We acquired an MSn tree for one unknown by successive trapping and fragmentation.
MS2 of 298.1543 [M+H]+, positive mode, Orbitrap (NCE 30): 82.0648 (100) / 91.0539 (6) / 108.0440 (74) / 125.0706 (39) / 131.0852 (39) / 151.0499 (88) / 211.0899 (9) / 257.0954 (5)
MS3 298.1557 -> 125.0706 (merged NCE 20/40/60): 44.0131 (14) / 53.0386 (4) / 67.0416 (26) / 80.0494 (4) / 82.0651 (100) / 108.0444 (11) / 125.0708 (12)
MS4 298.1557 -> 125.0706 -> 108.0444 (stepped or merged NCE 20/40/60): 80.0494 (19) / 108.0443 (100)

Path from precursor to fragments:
C17H20N3O2+ -(C11H11NO)-> C6H9N2O+ -(H3N)-> C6H6NO+
{"formula": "C17H19N3O2", "smiles": "Cn1cc(C(N)=O)cc1C(=O)NCC1CC1c1ccccc1"}
